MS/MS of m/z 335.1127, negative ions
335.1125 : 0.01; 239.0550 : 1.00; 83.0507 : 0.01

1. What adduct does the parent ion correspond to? [M-H]-
2. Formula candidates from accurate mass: C16H15F3N4O (+0.5 ppm), C18H24O2S2 (-5.3 ppm), C13H19F3N4OS (-9.5 ppm); 71 CHNOPSFCl formulas within 10 ppm
3. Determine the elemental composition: C16H15F3N4O
4. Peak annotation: 239.0550 C10H6F3N4-
5. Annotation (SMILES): OC12CCN(c3cc(C(F)(F)F)nc(-c4ccncc4)n3)CC1C2
6. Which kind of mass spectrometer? Bruker timsTOF Pro 2
7. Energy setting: 20 eV
8. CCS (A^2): 176.4
